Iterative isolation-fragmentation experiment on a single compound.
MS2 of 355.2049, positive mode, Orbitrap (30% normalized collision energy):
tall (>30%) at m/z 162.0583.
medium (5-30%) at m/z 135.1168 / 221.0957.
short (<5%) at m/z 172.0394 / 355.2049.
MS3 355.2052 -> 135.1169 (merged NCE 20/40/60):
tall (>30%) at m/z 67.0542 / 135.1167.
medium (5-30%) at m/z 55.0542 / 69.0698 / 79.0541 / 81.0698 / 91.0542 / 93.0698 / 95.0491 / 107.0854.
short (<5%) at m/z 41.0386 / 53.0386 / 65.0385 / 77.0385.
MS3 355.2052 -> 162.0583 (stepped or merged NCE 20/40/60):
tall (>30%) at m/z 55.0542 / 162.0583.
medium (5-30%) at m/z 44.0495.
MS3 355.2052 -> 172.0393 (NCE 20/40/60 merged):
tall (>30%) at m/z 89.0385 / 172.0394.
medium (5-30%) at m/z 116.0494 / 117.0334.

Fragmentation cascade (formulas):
C18H31N2O3S+ -(C8H16N2O3S)-> C10H15+
C18H31N2O3S+ -(C12H19NO)-> C6H12NO2S+
Adduct: [M+H]+
Formula: C18H30N2O3S
Smiles: CN(CC(=O)N(C)C1C2CC3CC(C2)CC1C3)C1CCS(=O)(=O)C1
